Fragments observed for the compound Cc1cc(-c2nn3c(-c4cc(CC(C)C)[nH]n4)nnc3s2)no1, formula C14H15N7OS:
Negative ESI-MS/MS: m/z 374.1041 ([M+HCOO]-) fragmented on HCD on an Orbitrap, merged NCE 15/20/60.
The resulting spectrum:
44.998;15
57.975;9
66.009;5
105.033;4
148.087;50
163.098;4
188.093;9
328.098;100
